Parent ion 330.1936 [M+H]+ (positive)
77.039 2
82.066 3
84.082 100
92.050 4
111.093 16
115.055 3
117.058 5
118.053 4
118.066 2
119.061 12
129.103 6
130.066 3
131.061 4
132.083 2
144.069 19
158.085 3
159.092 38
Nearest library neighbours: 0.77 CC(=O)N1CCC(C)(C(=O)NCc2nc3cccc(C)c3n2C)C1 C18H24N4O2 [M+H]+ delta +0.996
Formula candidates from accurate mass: C11H25F2N5O4 (-3.5 ppm), C17H23N5O2 (+3.5 ppm), C12H29FN3O4P (-5.0 ppm), C22H23N3 (-8.7 ppm); 24 CHNOPSFCl formulas within 10 ppm
Candidate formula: C17H23N5O2
Formula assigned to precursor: C17H24N5O2+
Determine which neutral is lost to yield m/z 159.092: C7H13N3O2
Report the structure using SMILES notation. CC1CCNC(=O)C1NC(=O)NCCc1nn(C)c2ccccc12
Instrument: Bruker timsTOF Pro 2
Which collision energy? 60 eV
CCS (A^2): 180.4
